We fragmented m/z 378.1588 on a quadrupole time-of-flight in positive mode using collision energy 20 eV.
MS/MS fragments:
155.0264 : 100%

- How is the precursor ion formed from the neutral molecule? [M+H]+
- Formula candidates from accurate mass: C11H22F3N5O6 (-1.8 ppm), C10H26ClFN7O3P (+2.1 ppm), C19H24ClN3O3 (+2.4 ppm), C14H24FN5O4S (-4.7 ppm), C17H23F4N3S (-8.9 ppm); 96 CHNOPSFCl formulas within 10 ppm
- Neutral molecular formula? C19H24ClN3O3
- Which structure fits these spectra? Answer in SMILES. COc1ccc(CN(C)C(=O)c2nn(C)c3c2CC(C)OC3C)cc1Cl
